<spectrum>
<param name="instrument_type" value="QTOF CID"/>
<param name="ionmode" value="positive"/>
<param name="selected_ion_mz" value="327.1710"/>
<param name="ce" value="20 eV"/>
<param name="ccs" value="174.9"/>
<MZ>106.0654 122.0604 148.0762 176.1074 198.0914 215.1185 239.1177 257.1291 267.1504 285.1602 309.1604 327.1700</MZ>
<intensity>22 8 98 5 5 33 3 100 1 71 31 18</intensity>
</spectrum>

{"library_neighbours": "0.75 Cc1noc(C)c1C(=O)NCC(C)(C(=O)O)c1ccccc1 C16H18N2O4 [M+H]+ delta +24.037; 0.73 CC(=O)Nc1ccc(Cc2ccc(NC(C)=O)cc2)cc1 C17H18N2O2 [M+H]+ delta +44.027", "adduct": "[M+H]+", "candidate_formulas": "C19H22N2O3 (+2.1 ppm), C17H24F2N2S (+2.8 ppm), C14H28FO5P (-6.5 ppm); 39 CHNOPSFCl formulas within 10 ppm", "formula": "C19H22N2O3", "precursor_ion": "C19H23N2O3+", "neutral_losses": "C2H2O (ketene) to 285.1602", "groups": "amide; benzene ring", "smiles": "CC(=O)Nc1cccc(COc2cccc(NC(=O)C(C)C)c2)c1", "name": "N-{3-[(3-acetamidophenyl)methoxy]phenyl}-2-methylpropanamide"}
